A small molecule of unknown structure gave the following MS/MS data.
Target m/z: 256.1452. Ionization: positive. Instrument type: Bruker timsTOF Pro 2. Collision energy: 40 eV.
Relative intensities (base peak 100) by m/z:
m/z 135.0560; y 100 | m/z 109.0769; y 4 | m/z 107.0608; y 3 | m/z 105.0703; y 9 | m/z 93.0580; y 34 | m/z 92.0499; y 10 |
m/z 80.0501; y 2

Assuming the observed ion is [M+H]+, M is 256.1452 - 1.0073 = 255.1379 Da.
11 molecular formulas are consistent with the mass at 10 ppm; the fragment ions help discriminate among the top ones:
C12H18FN3O2 -1.5 ppm, 100%
C7H19ClFN7 +1.9 ppm, 88%
C15H17N3O +3.0 ppm, 100%
C13H22NO2P -3.5 ppm, 34%
C8H14FN9 +9.0 ppm, 38%
Rather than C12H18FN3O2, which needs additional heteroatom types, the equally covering C15H17N3O is selected (+3.0 ppm, RDBE 9).
Product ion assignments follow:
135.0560 C7H7N2O+, loss of C8H11N
109.0769 C6H9N2+, loss of C9H9NO
105.0703 C8H9+, loss of C7H9N3O
93.0580 C6H7N+, loss of C9H11N2O
92.0499 C6H6N+, loss of C9H12N2O
Observed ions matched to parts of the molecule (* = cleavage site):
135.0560 *C(=O)NCc1cccnc1
109.0769 *NCc1cccnc1
105.0703 *Cc1ccc(C)cc1
93.0580 *Cc1cccnc1
Assigned: 3-[(4-methylphenyl)methyl]-1-[(pyridin-3-yl)methyl]urea / C15H17N3O / Cc1ccc(CNC(=O)NCc2cccnc2)cc1
